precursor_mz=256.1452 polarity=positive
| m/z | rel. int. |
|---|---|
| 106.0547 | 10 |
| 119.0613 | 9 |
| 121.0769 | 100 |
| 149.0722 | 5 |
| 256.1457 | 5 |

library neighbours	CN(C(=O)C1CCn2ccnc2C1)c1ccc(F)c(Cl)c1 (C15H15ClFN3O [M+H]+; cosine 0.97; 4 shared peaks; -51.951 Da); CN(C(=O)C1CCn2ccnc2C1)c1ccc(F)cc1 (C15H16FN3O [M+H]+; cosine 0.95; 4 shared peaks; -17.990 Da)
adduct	[M+H]+
formula	C15H17N3O
fragments	149.0722 C8H9N2O+; 121.0769 C7H9N2+; 119.0613 C7H7N2+; 106.0547 C6H6N2+
groups	amide, benzene ring, imidazole
smiles	C1(C(=O)N(C)c2ccccc2)CCn2ccnc2C1
name	N-methyl-N-phenyl-5H,6H,7H,8H-imidazo[1,2-a]pyridine-7-carboxamide
instrument	Bruker timsTOF Pro 2
collision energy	40 eV
ccs	158.4
